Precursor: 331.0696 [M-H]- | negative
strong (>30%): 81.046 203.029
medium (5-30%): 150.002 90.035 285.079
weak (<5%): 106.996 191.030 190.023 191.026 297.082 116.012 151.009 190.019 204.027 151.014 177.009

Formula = C15H16N4OS2
Fragments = 203.029 C10H7N2OS-; 90.035 C6H4N-; 81.046 C4H5N2-
Smiles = Cc1cnn(CCc2nc3sc4c(c3c(=O)[nH]2)CCSC4)c1
Instrument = Bruker timsTOF Pro 2
Collision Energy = 60 eV
Ccs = 180.3
